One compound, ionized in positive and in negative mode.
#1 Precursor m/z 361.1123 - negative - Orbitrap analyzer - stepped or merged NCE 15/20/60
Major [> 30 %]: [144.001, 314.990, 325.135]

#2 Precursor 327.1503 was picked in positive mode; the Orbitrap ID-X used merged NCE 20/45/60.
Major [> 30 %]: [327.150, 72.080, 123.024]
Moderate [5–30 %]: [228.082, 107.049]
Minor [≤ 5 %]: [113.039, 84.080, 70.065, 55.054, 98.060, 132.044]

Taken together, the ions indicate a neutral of 326.1429 from 361.1123 as [M+Cl]-; 326.1430 from 327.1503 as [M+H]+.
1. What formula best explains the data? C19H19FN2O2
2. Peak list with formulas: from the [M+H]+ precursor, 228.082 C14H11FNO+; 123.024 C7H4FO+; 107.049 C7H7O+; 72.080 C4H10N+
3. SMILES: O=C(Nc1ccc(CC(=O)N2CCCC2)cc1)c1cccc(F)c1
